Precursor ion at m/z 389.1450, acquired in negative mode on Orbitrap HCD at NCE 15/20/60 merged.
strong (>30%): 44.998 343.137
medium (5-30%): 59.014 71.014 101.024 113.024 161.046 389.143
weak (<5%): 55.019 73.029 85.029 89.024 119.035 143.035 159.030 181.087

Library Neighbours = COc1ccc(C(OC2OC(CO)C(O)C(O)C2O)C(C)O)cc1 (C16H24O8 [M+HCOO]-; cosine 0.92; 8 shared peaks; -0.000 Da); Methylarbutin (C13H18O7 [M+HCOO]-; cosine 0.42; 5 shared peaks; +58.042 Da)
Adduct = [M+HCOO]-
Formula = C16H24O8
Fragments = 161.046 C6H9O5-, 101.024 C4H5O3-, 71.014 C3H3O2-, 59.014 C2H3O2-, 44.998 CHO2-
Rdbe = 5
Class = Organic oxygen compounds > Organooxygen compounds > Carbohydrates and carbohydrate conjugates
Smiles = COc1ccc(C(O)C(C)OC2OC(CO)C(O)C(O)C2O)cc1
Name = (-)-erythro-Anethole glycol 2-glucoside
